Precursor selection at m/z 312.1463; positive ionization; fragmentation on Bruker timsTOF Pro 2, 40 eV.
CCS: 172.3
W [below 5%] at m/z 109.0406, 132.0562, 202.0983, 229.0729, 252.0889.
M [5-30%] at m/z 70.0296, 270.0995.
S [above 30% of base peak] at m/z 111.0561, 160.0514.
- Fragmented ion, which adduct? [M+H]+
- formula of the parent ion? C16H18N5O2+
- Fragment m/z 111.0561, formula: C5H7N2O+
- What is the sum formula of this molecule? C16H17N5O2
- Resolved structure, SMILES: COc1cc(C(=O)Nc2nc3ccccc3n2C(C)C)ncn1
